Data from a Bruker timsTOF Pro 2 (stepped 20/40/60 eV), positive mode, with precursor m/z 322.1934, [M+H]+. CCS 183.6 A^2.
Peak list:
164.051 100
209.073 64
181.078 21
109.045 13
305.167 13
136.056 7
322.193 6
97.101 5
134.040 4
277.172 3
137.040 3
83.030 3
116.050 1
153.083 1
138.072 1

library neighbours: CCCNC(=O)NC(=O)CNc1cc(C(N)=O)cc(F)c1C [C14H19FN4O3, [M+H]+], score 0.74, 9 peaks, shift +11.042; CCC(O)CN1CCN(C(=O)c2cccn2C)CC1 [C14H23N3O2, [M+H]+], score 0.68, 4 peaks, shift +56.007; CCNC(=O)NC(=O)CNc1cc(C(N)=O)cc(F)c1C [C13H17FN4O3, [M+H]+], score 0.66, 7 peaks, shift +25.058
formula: C17H24FN3O2
smiles: Cc1c(F)cc(C(N)=O)cc1NCC(=O)NC1CCCCCC1
